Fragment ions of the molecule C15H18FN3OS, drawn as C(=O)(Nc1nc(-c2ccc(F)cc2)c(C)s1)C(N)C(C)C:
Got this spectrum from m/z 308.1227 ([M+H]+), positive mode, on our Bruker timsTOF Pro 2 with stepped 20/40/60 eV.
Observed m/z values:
over 30%: [209.0549 [C10H10FN2S+]]
5 to 30%: [308.1234 [C15H19FN3OS+], 235.0340 [C11H8FN2OS+], 211.0512, 167.0306, 152.0094, 134.0525, 133.0453, 123.0609, 72.0810 [C4H10N+]]
up to 5%: [165.0173, 103.0545]
